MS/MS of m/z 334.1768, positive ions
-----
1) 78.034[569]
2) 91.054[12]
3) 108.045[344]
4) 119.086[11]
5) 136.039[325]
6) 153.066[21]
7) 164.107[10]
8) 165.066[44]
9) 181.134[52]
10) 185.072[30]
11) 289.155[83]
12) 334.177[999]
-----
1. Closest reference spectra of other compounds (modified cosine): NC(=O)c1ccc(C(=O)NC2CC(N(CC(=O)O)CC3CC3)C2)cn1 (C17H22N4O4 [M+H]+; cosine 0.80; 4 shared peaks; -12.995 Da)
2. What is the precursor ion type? [M+H]+
3. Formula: C17H23N3O4
4. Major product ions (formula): 289.155 C16H21N2O3+, 181.134 C10H17N2O+, 136.039 C7H6NO2+, 108.045 C6H6NO+, 78.034 C5H4N+
5. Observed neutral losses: CH3NO (formamide (or NH3 + CO)) to 289.155
6. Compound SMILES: c1(OC)cccnc1C(=O)N1CCC(C2CCC(C(N)=O)O2)CC1
7. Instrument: Bruker timsTOF Pro 2
8. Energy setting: stepped 20/40/60 eV
9. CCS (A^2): 173.7
